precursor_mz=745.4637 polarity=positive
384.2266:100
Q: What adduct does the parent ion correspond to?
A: [2M+Na]+
Q: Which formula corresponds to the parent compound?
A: C20H31N3O3
Q: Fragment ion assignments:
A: 384.2266 C20H31N3NaO3+
Q: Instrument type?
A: Bruker timsTOF Pro 2
Q: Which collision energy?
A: 40 eV
Q: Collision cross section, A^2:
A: 278.9
